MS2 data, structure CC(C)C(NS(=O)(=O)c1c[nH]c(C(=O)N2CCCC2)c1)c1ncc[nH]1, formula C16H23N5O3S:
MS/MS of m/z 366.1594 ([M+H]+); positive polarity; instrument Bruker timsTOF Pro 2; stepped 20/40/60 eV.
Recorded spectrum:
81.0458/5 "C4H5N2+"
82.0532/4 "C4H6N2+"
107.0611/3 "C6H7N2+"
108.0688/14 "C6H8N2+"
123.0924/100 "C7H11N2+"
244.0758/6 "C9H14N3O3S+"
366.1605/14 "C16H24N5O3S+"
